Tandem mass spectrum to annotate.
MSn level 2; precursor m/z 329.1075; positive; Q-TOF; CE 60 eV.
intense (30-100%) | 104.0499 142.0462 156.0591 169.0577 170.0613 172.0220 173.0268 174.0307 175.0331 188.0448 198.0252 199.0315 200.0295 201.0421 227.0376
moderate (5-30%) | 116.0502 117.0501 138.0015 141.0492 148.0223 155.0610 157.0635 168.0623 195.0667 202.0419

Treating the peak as [M+H]+ leaves a neutral of 329.1075 - 1.0073 = 328.1002 Da.
There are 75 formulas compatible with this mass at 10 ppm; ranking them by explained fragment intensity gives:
C16H16N4O2S +2.5 ppm, 90%
C11H17ClN8S +5.1 ppm, 80%
C14H21N2O3PS -2.5 ppm, 77%
Most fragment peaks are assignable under C16H16N4O2S, so it is kept (+2.5 ppm, RDBE 11).
Interpretation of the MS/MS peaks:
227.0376 C11H7N4S+, loss of C5H10O2
188.0448 C9H6N3O2+, loss of C7H11NS
155.0610 C10H7N2+, loss of C6H10N2O2S
These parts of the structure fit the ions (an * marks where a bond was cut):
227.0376 *c1cc(C=Cc2nccs2)nc2c1cnn2*
Hence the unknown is CCC(C)n1ncc2c(C(=O)O)cc(C=Cc3nccs3)nc21, corresponding to C16H16N4O2S.
